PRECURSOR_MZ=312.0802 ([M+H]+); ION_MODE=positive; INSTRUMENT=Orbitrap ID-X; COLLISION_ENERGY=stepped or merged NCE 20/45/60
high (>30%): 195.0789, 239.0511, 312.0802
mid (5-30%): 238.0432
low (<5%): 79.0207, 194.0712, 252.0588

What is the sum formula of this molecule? C16H13N3O2S. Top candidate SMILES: COC(=O)CSc1cc(C)c(C#N)c2nc3ccccc3n12.
